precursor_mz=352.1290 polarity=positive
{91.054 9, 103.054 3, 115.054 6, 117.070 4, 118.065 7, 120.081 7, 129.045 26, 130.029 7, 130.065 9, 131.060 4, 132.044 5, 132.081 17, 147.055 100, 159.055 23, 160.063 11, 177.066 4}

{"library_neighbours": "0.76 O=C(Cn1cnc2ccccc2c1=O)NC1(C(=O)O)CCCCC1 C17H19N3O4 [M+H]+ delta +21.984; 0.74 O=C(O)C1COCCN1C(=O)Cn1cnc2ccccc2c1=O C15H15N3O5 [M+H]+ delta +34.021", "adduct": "[M+H]+", "candidate_formulas": "C19H17N3O4 (-0.5 ppm), C12H22F4NO4P (-1.5 ppm), C12H17N9O2S (-2.5 ppm), C11H22Cl2F3N5 (+3.7 ppm), C20H13N7 (-4.3 ppm); 36 CHNOPSFCl formulas within 5 ppm", "formula": "C19H17N3O4", "fragments": "159.055 C9H7N2O+; 147.055 C8H7N2O+; 129.045 C8H5N2+", "diagnostic_ions": "120.081 = phenylalanine immonium; 91.054 = benzyl/tropylium", "class": "Carboxylic acids and derivatives / Amino acids, peptides, and analogues", "smiles": "O=C(Cn1cnc2ccccc2c1=O)NC(Cc1ccccc1)C(=O)O", "instrument": "Orbitrap ID-X", "collision_energy": "60% (normalized)"}
